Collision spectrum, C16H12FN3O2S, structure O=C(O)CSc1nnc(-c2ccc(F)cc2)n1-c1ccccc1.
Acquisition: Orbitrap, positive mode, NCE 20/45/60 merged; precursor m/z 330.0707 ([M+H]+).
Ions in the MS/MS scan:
```text
(86.0960, 8),
(121.0447, 14),
(122.0399, 20),
(123.0239, 20),
(149.0166, 7),
(149.0508, 12),
(150.0245, 5),
(177.0458, 6),
(198.0712, 9),
(212.0744, 8),
(270.0498, 33) <C14H9FN3S+>,
(271.0576, 5),
(312.0601, 6) <C16H11FN3OS+>,
(330.0706, 100) <C16H13FN3O2S+>
```
